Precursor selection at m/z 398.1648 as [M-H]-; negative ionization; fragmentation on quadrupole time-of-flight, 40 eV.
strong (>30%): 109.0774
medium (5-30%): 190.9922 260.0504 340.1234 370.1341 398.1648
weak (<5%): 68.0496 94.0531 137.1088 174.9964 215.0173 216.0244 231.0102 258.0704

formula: C20H25N5O2S
smiles: CCn1nc(C(C)C)cc1C(=O)Nc1ccc2nc(N3CCOCC3)sc2c1
name: 1-ethyl-N-[2-(morpholin-4-yl)-1,3-benzothiazol-6-yl]-3-(propan-2-yl)-1H-pyrazole-5-carboxamide
